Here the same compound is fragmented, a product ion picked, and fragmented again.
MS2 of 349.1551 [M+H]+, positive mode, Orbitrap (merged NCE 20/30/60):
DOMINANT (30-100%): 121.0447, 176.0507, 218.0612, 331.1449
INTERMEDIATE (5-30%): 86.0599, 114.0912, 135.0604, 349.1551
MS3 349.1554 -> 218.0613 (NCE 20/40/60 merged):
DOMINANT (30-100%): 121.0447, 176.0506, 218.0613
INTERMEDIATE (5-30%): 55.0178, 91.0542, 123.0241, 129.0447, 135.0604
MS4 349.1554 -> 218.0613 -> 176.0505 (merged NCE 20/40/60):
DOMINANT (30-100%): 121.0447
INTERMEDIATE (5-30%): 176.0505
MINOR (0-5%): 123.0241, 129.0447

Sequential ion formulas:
C18H22FN2O4+ -(C6H13NO2)-> C12H9FNO2+ -(C2H2O)-> C10H7FNO+
What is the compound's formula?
C18H21FN2O4
What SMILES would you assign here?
O=C(CCc1ncc(-c2ccccc2F)o1)N1CCOCC1CCO
